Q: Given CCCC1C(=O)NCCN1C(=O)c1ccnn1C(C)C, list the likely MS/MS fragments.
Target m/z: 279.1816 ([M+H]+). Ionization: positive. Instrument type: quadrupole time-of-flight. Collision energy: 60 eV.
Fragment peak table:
# +++ above 30% of base peak
95.025 [C4H3N2O+], 94.041 [C4H4N3+]
# ++ 5-30%
138.067 [C6H8N3O+]
CCS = 165.9
